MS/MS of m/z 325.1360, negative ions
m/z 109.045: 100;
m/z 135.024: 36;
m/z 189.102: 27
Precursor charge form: [M-H]-
Identify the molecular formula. C19H19FN2O2
Peak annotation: 109.045 C7H6F-
Which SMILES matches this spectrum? Cc1ccc(NC(=O)Cc2ccc(F)cc2)cc1N1CCCC1=O
Instrument: Orbitrap ID-X
Which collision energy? 60% (normalized)
